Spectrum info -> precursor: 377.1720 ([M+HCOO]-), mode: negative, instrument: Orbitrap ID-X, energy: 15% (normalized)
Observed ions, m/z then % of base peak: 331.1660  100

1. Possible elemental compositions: C10H26ClFN6O3 (-0.3 ppm), C18H24N2O4 (+0.6 ppm), C19H20N6 (-3.5 ppm); 19 CHNOPSFCl formulas within 5 ppm
2. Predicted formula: C18H24N2O4
3. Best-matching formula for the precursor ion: C19H25N2O6-
4. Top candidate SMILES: c1cc(NC(=O)CNC(=O)C2CCCCC2)cc(C(=O)OCC)c1
